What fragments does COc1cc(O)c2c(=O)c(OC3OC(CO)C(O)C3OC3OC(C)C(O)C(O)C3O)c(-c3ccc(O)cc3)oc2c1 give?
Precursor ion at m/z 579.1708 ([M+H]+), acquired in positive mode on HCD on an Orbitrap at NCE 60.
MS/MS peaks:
301.0712 <1.00>; 71.0488 <0.33>; 85.0281 <0.31>; 286.0479 <0.08>; 57.0333 <0.07>; 258.0525 <0.05>; 167.0340 <0.04>; 69.0332 <0.03>; 121.0282 <0.03>; 83.0489 <0.03>; 97.0282 <0.03>; 179.0342 <0.02>
